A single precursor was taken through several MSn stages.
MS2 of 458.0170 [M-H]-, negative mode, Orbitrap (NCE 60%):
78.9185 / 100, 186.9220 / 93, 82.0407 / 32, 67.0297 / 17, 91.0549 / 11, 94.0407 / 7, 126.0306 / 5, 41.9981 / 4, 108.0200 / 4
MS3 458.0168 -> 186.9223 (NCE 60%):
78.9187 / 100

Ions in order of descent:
C20H17BrN3O3S- -(C14H13N3O3)-> C6H4BrS-
{"formula": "C20H18BrN3O3S", "smiles": "O=C(CSc1ccc(Br)cc1)Nc1cn(CCc2ccccc2)nc1C(=O)O"}
